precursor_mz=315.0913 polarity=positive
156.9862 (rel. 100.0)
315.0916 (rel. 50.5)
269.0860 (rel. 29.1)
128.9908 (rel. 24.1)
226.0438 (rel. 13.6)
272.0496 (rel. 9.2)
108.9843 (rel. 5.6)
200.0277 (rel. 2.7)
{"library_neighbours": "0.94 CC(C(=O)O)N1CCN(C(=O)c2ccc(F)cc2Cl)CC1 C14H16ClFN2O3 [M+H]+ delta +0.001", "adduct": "[M+H]+", "formula": "C14H16ClFN2O3", "smiles": "c1(Cl)cccc(F)c1C(=O)N1CCN(C(C)C(=O)O)CC1", "name": "2-[4-(2-chloro-6-fluorobenzoyl)piperazin-1-yl]propanoic acid", "instrument": "Bruker timsTOF Pro 2", "collision_energy": "20/40/60 eV combined", "ccs": "168.9"}
